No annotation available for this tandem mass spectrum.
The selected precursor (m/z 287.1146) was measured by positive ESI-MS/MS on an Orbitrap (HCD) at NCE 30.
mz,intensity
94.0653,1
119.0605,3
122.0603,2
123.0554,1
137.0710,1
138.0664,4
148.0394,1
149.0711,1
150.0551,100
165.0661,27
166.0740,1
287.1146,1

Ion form [M+H]+; neutral M computed as 287.1146 - 1.0073 = 286.1073.
15 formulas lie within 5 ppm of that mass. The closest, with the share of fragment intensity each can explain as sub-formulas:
C11H15FN4O4 -1.4 ppm, 100%
C14H14N4O3 +2.6 ppm, 100%
C12H19N2O4P -3.2 ppm, 97%
C13H19ClN2O3 -3.8 ppm, 97%
Tied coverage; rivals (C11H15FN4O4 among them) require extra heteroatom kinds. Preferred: C14H14N4O3, +2.6 ppm, RDBE 10.
Key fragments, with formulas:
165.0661 C8H9N2O2+, loss of C6H6N2O
150.0551 C8H8NO2+, loss of C6H7N3O
138.0664 C6H8N3O+, loss of C8H7NO2
Annotation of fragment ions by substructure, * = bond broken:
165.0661 *N=Cc1c(CO)cnc(C)c1O
Thus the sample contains Pyridoxal isonicotinoyl hydrazone (C14H14N4O3), drawn as Cc1ncc(CO)c(C=NNC(=O)c2ccncc2)c1O.
